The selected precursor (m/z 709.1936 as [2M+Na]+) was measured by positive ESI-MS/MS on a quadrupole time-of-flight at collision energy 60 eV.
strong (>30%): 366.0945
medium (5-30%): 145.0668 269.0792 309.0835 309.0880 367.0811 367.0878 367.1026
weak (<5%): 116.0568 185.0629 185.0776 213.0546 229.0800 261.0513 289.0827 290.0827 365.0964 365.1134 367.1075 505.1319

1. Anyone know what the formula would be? C16H16F3NO4
2. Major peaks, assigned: 213.0546 C13H9O3+
3. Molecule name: 4-{1-[3-(trifluoromethyl)phenyl]cyclopropanecarbonyl}morpholine-2-carboxylic acid
4. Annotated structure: C1(C(=O)N2CCOC(C(=O)O)C2)(c2cccc(C(F)(F)F)c2)CC1
